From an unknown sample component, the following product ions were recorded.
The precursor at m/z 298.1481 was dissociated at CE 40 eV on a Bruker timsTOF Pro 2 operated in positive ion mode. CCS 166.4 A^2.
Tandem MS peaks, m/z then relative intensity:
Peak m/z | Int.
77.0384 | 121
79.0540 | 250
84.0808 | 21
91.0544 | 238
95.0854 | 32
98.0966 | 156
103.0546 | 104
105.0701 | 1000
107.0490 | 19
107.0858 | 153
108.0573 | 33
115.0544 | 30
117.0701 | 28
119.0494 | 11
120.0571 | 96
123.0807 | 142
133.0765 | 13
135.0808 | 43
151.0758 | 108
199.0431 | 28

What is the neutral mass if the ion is [M+H]+? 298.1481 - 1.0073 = 297.1408 Da.
The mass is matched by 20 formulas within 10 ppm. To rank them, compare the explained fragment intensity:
C15H23NO3S +3.2 ppm, 99%
C12H19N5O4 -9.7 ppm, 99%
C13H17F2N5O +2.4 ppm, 96%
C15H21ClFN3 +0.1 ppm, 86%
C16H16FN5 +6.2 ppm, 82%
Product-ion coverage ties C15H23NO3S with C12H19N5O4; formula assigned as C15H23NO3S (+3.2 ppm, RDBE 5).
The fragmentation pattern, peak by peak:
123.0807 C8H11O+, loss of C7H13NO2S
107.0858 C8H11+, loss of C7H13NO3S
105.0701 C8H9+, loss of C7H15NO3S
98.0966 C6H12N+, loss of C9H12O3S
91.0544 C7H7+, loss of C8H17NO3S
79.0540 C6H7+, loss of C9H17NO3S
77.0384 C6H5+, loss of C9H19NO3S; phenyl
Fragment-to-structure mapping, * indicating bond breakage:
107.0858 *c1cc(C)c(C)cc1*
105.0701 *c1cc(C)c(C)cc1*
98.0966 *N1CCC(C)CC1
It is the C15H23NO3S compound drawn as N1(S(=O)(=O)c2cc(C)c(C)cc2OC)CCC(C)CC1.
